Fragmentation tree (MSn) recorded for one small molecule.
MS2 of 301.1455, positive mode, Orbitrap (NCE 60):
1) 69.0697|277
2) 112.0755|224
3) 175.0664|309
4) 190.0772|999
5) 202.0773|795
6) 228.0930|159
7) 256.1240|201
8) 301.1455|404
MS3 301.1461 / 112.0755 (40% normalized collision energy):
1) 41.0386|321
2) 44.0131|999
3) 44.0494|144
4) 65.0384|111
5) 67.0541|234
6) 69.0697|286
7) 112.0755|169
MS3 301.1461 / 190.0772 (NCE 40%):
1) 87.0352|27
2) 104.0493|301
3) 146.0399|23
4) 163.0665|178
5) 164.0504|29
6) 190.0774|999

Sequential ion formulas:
C16H18FN4O+, minus C10H8FN3 gives C6H10NO+
C16H18FN4O+, minus C6H9NO gives C10H9FN3+
1. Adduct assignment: [M+H]+
2. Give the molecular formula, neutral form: C16H17FN4O
3. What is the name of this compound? N-(5-Fluoro-6-phenylpyrimidin-4-yl)piperidine-4-carboxamide
4. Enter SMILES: c1cccc(-c2ncnc(NC(=O)C3CCNCC3)c2F)c1
